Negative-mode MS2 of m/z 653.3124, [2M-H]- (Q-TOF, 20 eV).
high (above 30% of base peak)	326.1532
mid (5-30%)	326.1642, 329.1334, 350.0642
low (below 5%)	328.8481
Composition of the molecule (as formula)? C18H21N3O3
